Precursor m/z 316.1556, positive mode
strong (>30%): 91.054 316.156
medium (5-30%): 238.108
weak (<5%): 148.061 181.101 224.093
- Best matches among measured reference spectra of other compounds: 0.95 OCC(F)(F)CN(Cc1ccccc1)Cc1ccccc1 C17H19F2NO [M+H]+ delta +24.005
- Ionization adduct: [M+H]+
- Mass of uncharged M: 315.1484
- Which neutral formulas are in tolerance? C19H17N5 (-0.2 ppm), C16H26FNS2 (-2.4 ppm), C10H23ClFN5O3 (+3.1 ppm), C16H18FN5O (-3.9 ppm); 18 CHNOPSFCl formulas within 5 ppm
- Formula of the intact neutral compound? C19H17N5
- Elemental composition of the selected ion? C19H18N5+
- Which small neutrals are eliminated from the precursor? C6H6 (benzene) to 238.108
- Tentative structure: N#Cc1cnc(N(Cc2ccccc2)Cc2ccccc2)nc1N
- MS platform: Orbitrap ID-X
- CE: NCE 20
